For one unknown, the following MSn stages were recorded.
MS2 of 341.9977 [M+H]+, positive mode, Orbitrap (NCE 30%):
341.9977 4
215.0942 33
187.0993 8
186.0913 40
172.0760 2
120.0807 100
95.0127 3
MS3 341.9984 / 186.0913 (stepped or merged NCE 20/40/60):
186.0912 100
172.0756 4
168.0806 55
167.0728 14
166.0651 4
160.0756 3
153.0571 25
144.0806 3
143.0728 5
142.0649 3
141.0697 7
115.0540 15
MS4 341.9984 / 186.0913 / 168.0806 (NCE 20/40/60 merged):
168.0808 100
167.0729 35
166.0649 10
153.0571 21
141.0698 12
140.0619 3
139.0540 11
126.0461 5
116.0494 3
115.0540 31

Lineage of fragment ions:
C13H13INO2+, minus CHIO gives C12H12NO+, minus H2O gives C12H10N+
1. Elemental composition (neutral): C13H12INO2
2. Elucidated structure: c1(C(=O)Nc2cc(C)c(I)cc2C)ccco1
